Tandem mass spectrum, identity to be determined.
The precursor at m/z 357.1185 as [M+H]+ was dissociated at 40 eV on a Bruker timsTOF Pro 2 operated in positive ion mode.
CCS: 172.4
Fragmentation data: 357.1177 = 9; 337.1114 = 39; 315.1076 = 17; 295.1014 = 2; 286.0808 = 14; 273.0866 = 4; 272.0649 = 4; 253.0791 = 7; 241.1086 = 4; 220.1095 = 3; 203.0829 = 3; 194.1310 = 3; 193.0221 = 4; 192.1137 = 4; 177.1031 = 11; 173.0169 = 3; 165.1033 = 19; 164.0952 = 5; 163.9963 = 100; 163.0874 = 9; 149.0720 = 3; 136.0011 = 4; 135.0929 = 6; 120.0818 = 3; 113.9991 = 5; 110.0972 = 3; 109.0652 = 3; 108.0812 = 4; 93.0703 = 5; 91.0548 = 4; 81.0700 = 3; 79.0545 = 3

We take [M+H]+, so the intact neutral weighs 357.1185 - 1.0073 = 356.1112 Da.
Against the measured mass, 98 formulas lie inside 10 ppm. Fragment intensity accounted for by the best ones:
C18H17FN4OS +1.4 ppm, 97%
C17H19ClF2N2O2 +2.6 ppm, 99%
C16H19F2N2O3P +3.1 ppm, 100%
C15H15F3N4O3 +4.5 ppm, 100%
Fragment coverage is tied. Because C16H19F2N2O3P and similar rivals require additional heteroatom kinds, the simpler C15H15F3N4O3 is chosen (+4.5 ppm; RDBE 9).
Identify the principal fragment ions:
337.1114 C15H15F2N4O3+, loss of hydrogen fluoride (FH)
315.1076 C13H14F3N4O2+, loss of C2H2O
241.1086 C13H13N4O+, loss of C2H3F3O2
193.0221 C6H4F3N2O2+, loss of C9H12N2O
163.9963 C5HF3NO2+, loss of C10H15N3O
136.0011 C4HF3NO+, loss of C11H15N3O2
93.0703 C7H9+, loss of C8H7F3N4O3
All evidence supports C15H15F3N4O3 with the connectivity n1nc(C23CCCC2CN(C(=O)c2ncoc2C(F)(F)F)C3)oc1C.
